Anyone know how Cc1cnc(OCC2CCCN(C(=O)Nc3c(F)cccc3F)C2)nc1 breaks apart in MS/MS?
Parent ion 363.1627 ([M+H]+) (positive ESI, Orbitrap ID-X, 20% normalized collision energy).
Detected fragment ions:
abundant [>30%]: 253.1146 [C13H15F2N2O+] | less abundant [5-30%]: 98.0959 [C6H12N+] 234.1235 [C12H16N3O2+]
